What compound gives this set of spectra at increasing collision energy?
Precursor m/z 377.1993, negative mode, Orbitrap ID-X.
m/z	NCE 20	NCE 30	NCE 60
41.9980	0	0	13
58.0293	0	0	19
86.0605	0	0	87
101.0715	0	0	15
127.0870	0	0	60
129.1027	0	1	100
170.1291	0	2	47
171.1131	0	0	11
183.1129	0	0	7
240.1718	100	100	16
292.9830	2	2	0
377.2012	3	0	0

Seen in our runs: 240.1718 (C12H22N3O2-) tops the low-energy scan, 129.1027 (C6H13N2O-) tops the high-energy scan.
Q: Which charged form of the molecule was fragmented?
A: [M-H]-
Q: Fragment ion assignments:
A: 240.1718 C12H22N3O2-; 171.1131 C8H15N2O2-; 170.1291 C8H16N3O-; 129.1027 C6H13N2O-; 127.0870 C6H11N2O-; 101.0715 C4H9N2O-; 86.0605 C4H8NO-; 58.0293 C2H4NO-
Q: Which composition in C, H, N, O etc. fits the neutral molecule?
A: C19H27FN4O3
Q: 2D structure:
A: CC(C)C(=O)NCCNC(=O)C1CCCN(C(=O)Nc2ccccc2F)C1
